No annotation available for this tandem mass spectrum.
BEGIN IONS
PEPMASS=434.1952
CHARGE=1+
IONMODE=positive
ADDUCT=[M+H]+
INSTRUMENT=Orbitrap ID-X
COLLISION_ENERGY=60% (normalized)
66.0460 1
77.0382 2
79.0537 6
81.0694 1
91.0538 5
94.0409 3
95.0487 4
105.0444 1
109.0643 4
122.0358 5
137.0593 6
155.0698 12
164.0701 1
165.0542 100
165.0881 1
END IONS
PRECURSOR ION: C26H28NO5+
FRAGMENTS: 165.0542 C9H9O3+; 137.0593 C8H9O2+; 79.0537 C6H7+
FORMULA: C26H27NO5
GROUPS: amide, methoxy, benzene ring
SMILES: COc1ccc(C(=O)N2CCc3cc(OC)c(OC)cc3C2c2ccccc2)cc1OC
